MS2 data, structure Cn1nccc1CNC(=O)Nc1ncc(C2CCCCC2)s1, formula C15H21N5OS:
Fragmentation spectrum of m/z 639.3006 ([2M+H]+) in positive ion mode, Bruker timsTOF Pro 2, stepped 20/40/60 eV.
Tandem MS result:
TALL [30-100%]: 209.0758 [C10H13N2OS+] 183.0962 [C9H15N2S+] 138.0668 [C6H8N3O+]. MEDIUM [5-30%]: 320.1546 [C15H22N5OS+].
Collision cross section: 258.0
